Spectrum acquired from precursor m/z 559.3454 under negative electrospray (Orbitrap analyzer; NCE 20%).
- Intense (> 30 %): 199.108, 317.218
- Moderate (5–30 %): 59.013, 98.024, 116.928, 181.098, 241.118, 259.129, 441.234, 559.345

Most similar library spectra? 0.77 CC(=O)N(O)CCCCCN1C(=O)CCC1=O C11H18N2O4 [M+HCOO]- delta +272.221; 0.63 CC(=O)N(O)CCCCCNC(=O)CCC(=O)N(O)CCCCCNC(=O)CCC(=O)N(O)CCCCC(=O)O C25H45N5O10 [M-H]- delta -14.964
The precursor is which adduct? [M-H]-
Formulas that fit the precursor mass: C25H48N6O8 (-1.2 ppm), C28H51Cl2FN6 (-1.7 ppm), C28H56Cl2F2N2S (+3.1 ppm), C35H54Cl2O (-4.5 ppm); 94 CHNOPSFCl formulas within 5 ppm
Deduce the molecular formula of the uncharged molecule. C25H48N6O8
Give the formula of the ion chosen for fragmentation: C25H47N6O8-
What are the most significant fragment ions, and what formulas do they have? 441.234 C20H33N4O7-; 259.129 C11H19N2O5-; 241.118 C11H17N2O4-; 199.108 C9H15N2O3-; 181.098 C9H13N2O2-
Biosynthetic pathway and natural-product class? Fatty acids / Fatty amides / N-acyl amines
Elucidated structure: CC(=O)N(O)CCCCCNC(=O)CCC(=O)N(O)CCCCCNC(=O)CCC(=O)N(O)CCCCCN
Which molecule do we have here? deferoxamine
Organisms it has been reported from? Streptomyces coelicolor, Streptomyces albidoflavus, Streptomyces pilosus and others
